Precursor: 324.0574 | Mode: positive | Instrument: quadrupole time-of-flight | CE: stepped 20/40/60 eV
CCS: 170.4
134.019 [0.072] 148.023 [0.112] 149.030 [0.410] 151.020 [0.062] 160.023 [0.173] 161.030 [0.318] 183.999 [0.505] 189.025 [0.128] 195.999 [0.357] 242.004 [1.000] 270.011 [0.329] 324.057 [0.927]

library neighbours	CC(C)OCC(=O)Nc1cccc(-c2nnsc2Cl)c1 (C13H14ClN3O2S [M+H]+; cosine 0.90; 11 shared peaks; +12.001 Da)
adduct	[M+H]+
formula	C14H14ClN3O2S
fragments	270.011 C10H9ClN3O2S+
smiles	O=C(COCC1CC1)Nc1cccc(-c2nnsc2Cl)c1
